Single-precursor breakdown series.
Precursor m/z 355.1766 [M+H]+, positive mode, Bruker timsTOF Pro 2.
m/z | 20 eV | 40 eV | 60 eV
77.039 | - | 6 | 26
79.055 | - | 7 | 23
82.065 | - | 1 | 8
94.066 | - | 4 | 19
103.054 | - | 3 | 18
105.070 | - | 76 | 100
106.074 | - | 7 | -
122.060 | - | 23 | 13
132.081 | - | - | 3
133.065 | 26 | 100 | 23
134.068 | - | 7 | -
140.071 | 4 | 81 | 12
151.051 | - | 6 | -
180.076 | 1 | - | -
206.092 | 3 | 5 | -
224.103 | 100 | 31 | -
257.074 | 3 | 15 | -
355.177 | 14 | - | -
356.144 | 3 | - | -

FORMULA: C19H22N4O3
NAME: 1-[1-(2,3-dimethylbenzoyl)azetidin-3-yl]-4-(3-methyl-1,2,4-oxadiazol-5-yl)pyrrolidin-2-one
SMILES: Cc1noc(C2CC(=O)N(C3CN(C(=O)c4cccc(C)c4C)C3)C2)n1
